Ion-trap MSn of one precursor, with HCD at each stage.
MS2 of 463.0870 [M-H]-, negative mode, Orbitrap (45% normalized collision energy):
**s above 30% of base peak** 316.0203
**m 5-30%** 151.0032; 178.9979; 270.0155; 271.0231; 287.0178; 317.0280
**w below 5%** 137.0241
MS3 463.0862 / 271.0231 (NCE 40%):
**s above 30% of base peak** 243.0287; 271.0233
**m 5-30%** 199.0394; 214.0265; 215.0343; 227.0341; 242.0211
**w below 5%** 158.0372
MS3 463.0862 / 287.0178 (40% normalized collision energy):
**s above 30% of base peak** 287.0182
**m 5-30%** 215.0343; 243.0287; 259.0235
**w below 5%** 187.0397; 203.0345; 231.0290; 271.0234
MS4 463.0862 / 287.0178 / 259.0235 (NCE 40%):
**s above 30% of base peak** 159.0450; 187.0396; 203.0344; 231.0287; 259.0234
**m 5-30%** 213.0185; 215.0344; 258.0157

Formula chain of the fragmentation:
C21H19O12-, minus C7H12O6 gives C14H7O6-
C21H19O12-, minus C7H12O5 gives C14H7O7-, minus CO gives C13H7O6-
Question: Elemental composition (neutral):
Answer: C21H20O12
Question: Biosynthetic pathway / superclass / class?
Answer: Shikimates and Phenylpropanoids / Flavonoids / Flavonols
Question: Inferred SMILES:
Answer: CC1OC(Oc2c(-c3cc(O)c(O)c(O)c3)oc3cc(O)cc(O)c3c2=O)C(O)C(O)C1O
Question: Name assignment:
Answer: Myricitrin
Question: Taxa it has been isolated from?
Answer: Morella rubra, Vicia faba, Nymphaea nouchali and others
